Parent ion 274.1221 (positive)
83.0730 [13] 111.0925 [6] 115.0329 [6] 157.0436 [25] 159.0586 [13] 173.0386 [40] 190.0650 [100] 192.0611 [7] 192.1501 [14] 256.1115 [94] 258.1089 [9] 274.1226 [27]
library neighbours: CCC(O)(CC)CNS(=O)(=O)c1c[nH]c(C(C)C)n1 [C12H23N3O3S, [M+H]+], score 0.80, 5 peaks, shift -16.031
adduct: [M+H]+
candidate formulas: C11H19N3O3S (+0.4 ppm), C8H17F2N3O5 (+4.4 ppm), C8H18ClF2N5O (-7.2 ppm); 27 CHNOPSFCl formulas within 10 ppm
formula: C11H19N3O3S
precursor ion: C11H20N3O3S+
fragments: 256.1115 C11H18N3O2S+, 192.0611 C9H10N3S+, 190.0650 C6H12N3O2S+, 173.0386 C6H9N2O2S+, 157.0436 C6H9N2OS+, 115.0329 C4H7N2S+, 111.0925 C6H11N2+, 83.0730 C5H9N+
smiles: c1(S(=O)(=O)NC2CC(C)(O)C2)cn(CC)c(C)n1
instrument: Bruker timsTOF Pro 2
collision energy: 20 eV
ccs: 159.8
